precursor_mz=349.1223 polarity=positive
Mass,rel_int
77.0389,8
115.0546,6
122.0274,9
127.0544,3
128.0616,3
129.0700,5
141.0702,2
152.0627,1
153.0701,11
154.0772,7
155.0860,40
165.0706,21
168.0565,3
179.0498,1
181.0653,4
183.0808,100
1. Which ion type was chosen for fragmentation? [M+H]+
2. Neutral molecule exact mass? 348.1144
3. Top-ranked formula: C17H20N2O4S
4. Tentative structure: CN(CC(=O)NCc1ccccc1Oc1ccccc1)S(C)(=O)=O
5. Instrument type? Bruker timsTOF Pro 2
6. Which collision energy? 20/40/60 eV combined
7. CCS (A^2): 180.9
